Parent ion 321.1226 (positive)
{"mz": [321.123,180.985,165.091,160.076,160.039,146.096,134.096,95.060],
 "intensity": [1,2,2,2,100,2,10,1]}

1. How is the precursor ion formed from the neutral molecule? [M+H]+
2. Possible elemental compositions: C15H20F3O2P (+0.1 ppm), C11H17F5N2O3 (-1.9 ppm), C19H16N2O3 (-2.4 ppm), C12H13FN8O2 (+2.4 ppm), C19H19ClF2 (+3.1 ppm); 29 CHNOPSFCl formulas within 5 ppm
3. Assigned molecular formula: C19H16N2O3
4. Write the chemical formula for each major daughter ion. 160.039 C9H6NO2+, 134.096 C9H12N+
5. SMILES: c12ccccc1N(C(=O)CN1C(=O)c3ccccc3C1=O)CCC2
6. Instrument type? Orbitrap ID-X
7. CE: NCE 30%
